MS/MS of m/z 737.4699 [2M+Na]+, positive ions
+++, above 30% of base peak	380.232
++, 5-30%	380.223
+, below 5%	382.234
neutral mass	357.2416
formula	C21H31N3O2
instrument	Bruker timsTOF Pro 2
collision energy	20 eV
ccs	268.6
